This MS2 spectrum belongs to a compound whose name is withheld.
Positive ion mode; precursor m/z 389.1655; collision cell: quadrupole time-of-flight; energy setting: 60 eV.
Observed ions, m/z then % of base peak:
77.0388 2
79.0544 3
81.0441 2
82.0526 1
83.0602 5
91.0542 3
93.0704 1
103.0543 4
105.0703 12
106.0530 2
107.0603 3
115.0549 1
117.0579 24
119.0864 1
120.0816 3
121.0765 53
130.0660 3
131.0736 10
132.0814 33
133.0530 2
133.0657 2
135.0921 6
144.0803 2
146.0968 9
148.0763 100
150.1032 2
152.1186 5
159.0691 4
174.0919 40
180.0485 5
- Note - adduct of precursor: [M+H]+
- What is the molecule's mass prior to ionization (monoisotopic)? 388.1569
- formula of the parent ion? C19H25N4O3S+
- Looking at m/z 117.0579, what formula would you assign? C8H7N+
- Lost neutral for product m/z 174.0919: C8H13N3O2S
- Empirical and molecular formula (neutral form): C19H24N4O3S
- Count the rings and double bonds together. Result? 10
- Substructures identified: amide; sulfonamide; benzene ring; imidazole
- Tentative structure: CC(=O)N1c2ccc(S(=O)(=O)NCC3CCn4ccnc4C3)cc2CC1C
